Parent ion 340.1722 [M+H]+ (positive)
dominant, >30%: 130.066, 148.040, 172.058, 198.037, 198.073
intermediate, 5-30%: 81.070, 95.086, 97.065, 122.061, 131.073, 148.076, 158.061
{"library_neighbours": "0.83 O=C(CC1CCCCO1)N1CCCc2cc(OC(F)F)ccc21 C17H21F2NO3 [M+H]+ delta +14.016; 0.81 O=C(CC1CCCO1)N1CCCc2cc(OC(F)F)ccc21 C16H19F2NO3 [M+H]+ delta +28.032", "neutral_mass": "339.1646", "formula": "C18H23F2NO3", "fragments": "198.073 C10H10F2NO+, 198.037 C9H6F2NO2+, 172.058 C8H8F2NO+, 95.086 C7H11+, 81.070 C6H9+", "smiles": "O=C(CCC1CCCCO1)N1CCCc2cc(OC(F)F)ccc21", "instrument": "Bruker timsTOF Pro 2", "collision_energy": "60 eV", "ccs": "181.6"}
